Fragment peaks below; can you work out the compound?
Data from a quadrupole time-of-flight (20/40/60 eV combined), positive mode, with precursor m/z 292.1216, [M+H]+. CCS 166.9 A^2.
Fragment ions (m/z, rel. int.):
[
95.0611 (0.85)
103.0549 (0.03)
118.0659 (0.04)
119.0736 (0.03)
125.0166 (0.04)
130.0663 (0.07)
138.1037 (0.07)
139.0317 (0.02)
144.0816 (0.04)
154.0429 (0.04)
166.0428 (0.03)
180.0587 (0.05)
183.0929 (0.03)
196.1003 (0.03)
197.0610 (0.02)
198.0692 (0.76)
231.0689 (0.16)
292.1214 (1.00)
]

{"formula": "C15H18ClN3O", "smiles": "Cc1c[nH]nc1CN1CCOC(c2ccccc2Cl)C1"}
